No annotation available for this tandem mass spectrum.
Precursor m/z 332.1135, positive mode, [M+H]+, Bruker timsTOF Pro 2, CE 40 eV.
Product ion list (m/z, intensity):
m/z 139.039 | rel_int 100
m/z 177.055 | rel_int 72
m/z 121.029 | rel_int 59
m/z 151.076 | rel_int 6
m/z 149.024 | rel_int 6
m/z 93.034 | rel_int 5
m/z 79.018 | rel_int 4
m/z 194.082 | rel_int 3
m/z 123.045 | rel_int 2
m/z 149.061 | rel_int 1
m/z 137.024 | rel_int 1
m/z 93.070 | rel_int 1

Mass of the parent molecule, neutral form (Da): 331.1056
What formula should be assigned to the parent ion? C17H18NO6+
Base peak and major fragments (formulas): 194.082 C10H12NO3+; 177.055 C10H9O3+; 151.076 C9H11O2+; 149.024 C8H5O3+; 139.039 C7H7O3+; 121.029 C7H5O2+; 93.034 C6H5O+; 79.018 C5H3O+
Provide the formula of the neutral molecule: C17H17NO6
Putative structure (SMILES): OC(=O)c1cc(CNC(=O)c2ccc3c(c2)OCCCO3)oc1C
